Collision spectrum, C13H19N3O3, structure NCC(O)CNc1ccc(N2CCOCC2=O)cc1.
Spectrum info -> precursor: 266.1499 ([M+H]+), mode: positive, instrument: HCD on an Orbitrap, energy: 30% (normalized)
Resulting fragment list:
m/z (Th) | Height % | label
56.0492 | 2 | C3H6N+
74.0597 | 23 | C3H8NO+
130.0648 | 5 | C9H8N+
193.0967 | 7 | C10H13N2O2+
205.0968 | 100 | C11H13N2O2+
219.1125 | 18 | C12H15N2O2+
231.1124 | 28 | C13H15N2O2+
249.1229 | 8 | C13H17N2O3+
266.1496 | 18 | C13H20N3O3+
